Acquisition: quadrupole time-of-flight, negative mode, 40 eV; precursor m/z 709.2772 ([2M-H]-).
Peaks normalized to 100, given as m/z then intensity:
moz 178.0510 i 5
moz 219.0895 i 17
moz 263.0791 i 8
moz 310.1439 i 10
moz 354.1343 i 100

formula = C20H21NO5
smiles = COc1cc(C(=O)N2CCC(C(=O)O)C2)ccc1OCc1ccccc1
name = 1-[4-(benzyloxy)-3-methoxybenzoyl]pyrrolidine-3-carboxylic acid
